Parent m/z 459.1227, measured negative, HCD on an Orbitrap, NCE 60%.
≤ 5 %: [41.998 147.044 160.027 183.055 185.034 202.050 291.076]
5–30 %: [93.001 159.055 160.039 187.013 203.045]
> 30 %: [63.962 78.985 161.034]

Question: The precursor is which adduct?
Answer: [M-H]-
Question: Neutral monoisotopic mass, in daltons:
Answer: 460.1304
Question: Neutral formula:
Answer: C22H24N2O7S
Question: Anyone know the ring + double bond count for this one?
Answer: 12
Question: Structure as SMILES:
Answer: CCOc1cc(C(CS(C)(=O)=O)N2C(=O)c3cccc(NC(C)=O)c3C2=O)ccc1OC
Question: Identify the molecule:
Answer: Apremilast
